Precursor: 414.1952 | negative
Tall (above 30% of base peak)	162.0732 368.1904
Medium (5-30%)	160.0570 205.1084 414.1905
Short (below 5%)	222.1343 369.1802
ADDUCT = [M+HCOO]-
FORMULA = C20H24FN5O
FRAGMENTS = 368.1904 C20H23FN5O-, 222.1343 C10H16N5O-, 205.1084 C10H13N4O-, 162.0732 C10H9FN-, 160.0570 C10H7FN-
RDBE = 11
SMILES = c12cc(F)ccc1C1C(C2)C1NC(=O)NC1CCCN(c2cnn(C)c2)C1
INSTRUMENT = Bruker timsTOF Pro 2
COLLISION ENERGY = 20/40/60 eV combined
CCS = 219.2
